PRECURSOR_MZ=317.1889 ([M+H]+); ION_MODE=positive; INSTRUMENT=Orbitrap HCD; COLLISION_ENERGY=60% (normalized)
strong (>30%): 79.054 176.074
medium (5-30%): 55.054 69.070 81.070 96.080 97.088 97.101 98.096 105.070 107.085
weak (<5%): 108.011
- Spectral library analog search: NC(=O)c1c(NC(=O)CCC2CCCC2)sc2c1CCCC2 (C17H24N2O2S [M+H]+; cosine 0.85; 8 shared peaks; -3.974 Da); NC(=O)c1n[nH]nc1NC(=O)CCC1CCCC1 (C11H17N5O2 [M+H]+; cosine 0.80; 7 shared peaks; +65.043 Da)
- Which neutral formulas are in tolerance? C15H28N2O3S (-1.4 ppm), C16H21FN6 (+1.4 ppm), C23H24O (-3.5 ppm); 11 CHNOPSFCl formulas within 5 ppm
- what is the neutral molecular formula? C15H28N2O3S
- Moieties: amide, sulfonamide, piperidine
- In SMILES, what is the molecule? C1(CCC(=O)NCC2CCN(S(C)(=O)=O)CC2)CCCC1
